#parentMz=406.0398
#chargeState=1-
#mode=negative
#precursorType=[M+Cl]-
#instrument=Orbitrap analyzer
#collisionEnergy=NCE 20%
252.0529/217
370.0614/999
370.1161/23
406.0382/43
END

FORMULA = C15H18ClN3O4S
SMILES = O=C(CN1CCN(c2cccc(Cl)c2)C1=O)NC1CCS(=O)(=O)C1
